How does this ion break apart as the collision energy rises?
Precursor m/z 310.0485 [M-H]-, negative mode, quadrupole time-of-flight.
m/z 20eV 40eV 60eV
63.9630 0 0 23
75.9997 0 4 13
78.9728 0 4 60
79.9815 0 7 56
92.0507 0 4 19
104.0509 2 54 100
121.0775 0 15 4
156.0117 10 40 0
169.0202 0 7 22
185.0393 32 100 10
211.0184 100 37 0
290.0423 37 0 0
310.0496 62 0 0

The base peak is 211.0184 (C8H7N2O3S-) when the collision energy is low and 104.0509 (C7H6N-) when it is high.
What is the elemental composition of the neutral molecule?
C10H12F3N3O3S
Identify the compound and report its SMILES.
NS(=O)(=O)c1ccc(CNC(=O)NCC(F)(F)F)cc1
